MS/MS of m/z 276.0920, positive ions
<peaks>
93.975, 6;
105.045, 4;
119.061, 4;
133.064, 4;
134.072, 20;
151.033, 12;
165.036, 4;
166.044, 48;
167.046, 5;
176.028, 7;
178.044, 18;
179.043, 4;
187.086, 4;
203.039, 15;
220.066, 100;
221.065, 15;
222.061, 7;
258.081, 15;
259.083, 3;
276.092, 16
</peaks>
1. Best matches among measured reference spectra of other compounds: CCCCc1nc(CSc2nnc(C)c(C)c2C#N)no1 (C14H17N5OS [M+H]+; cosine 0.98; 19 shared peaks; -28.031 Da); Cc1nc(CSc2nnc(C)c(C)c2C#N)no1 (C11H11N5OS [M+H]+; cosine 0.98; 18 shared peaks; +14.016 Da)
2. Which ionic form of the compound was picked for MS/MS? [M+H]+
3. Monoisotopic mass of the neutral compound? 275.0841
4. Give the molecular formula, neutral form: C12H13N5OS
5. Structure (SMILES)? CCc1nc(CSc2nnc(C)c(C)c2C#N)no1
6. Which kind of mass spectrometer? Bruker timsTOF Pro 2
7. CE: 20/40/60 eV combined
8. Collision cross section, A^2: 160.9
